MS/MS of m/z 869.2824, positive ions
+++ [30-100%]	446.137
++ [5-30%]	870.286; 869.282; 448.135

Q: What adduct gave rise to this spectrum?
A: [2M+Na]+
Q: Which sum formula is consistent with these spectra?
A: C22H22ClN5O2
Q: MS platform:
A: Bruker timsTOF Pro 2
Q: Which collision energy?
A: 20 eV
Q: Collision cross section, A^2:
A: 277.5
